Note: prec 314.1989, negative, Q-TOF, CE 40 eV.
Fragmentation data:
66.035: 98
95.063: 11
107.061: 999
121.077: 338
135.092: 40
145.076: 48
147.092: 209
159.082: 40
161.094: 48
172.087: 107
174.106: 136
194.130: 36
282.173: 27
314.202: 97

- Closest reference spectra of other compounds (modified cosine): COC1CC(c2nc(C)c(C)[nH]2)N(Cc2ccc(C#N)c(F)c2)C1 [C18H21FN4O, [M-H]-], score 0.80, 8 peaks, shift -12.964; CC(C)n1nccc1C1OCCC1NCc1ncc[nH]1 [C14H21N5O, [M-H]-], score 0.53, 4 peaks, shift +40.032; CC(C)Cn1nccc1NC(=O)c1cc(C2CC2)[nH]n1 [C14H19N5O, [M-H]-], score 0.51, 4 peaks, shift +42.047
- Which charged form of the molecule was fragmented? [M-H]-
- Write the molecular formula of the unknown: C17H25N5O
- Give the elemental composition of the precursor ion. C17H24N5O-
- SMILES: CCc1ncc(CN2CC(OC)CC2c2nc(C)c(C)[nH]2)cn1
